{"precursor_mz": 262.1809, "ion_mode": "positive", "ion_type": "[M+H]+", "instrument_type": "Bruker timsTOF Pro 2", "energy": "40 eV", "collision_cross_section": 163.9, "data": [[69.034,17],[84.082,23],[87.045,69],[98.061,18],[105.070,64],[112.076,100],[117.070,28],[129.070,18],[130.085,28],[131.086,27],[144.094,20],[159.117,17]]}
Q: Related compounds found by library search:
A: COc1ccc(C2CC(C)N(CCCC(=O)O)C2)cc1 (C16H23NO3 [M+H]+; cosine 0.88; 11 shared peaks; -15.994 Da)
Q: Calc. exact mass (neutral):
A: 261.1729
Q: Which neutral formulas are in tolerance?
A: C13H24FNO3 (-1.5 ppm), C16H23NO2 (+2.9 ppm), C11H24ClN5 (+6.1 ppm), C9H20FN7O (+8.8 ppm); 5 CHNOPSFCl formulas within 10 ppm
Q: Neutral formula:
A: C16H23NO2
Q: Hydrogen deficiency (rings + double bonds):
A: 6
Q: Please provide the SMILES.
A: Cc1ccccc1C1CC(C)N(CCCC(=O)O)C1
Q: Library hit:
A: 4-[2-methyl-4-(2-methylphenyl)pyrrolidin-1-yl]butanoic acid
